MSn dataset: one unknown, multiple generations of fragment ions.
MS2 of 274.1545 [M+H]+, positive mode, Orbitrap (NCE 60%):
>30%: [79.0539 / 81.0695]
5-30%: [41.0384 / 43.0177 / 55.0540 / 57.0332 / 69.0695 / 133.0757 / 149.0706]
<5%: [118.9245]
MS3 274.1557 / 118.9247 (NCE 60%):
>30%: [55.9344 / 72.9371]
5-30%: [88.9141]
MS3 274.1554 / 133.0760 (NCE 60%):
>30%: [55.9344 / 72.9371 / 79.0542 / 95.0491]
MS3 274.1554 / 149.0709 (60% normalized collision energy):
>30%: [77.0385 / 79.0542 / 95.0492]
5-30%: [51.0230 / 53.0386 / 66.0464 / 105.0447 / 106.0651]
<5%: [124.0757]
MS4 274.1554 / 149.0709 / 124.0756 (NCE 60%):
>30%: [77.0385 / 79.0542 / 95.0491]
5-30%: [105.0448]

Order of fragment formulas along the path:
C15H20N3O2+, minus C7H11NO2 gives C8H9N2+
C15H20N3O2+, minus C7H11NO gives C8H9N2O+
FORMULA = C15H19N3O2
SMILES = C1CCOCCC1c1nc(-c2cc(C)cc(C)n2)no1
NAME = 2,4-dimethyl-6-[5-(oxepan-4-yl)-1,2,4-oxadiazol-3-yl]pyridine
